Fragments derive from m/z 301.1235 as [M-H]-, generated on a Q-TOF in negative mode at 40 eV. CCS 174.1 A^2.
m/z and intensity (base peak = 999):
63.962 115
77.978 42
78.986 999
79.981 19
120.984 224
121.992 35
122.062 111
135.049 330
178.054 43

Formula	C13H22N2O4S
Smiles	CC(C)(C)S(=O)(=O)CC(=O)NC1CC(=O)N(C2CC2)C1
Name	N-(1-cyclopropyl-5-oxopyrrolidin-3-yl)-2-(2-methylpropane-2-sulfonyl)acetamide
